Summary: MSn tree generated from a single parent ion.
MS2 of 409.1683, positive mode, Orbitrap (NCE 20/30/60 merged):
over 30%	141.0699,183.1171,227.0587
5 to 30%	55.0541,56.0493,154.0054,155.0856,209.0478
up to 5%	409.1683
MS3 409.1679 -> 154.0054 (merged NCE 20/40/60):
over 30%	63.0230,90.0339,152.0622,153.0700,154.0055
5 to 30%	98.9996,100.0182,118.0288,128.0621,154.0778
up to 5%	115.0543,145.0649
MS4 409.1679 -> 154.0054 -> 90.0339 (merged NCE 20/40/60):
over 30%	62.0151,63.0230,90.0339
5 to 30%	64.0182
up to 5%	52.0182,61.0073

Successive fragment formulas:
C24H26ClN2O2+ -(C17H21NO)-> C7H5ClNO+ -(CHClO)-> C6H4N+
ADDUCT	[M+H]+
FORMULA	C24H25ClN2O2
SMILES	CC(C)(Cc1ccc2ccccc2c1)NCC(O)COc1cccc(Cl)c1C#N
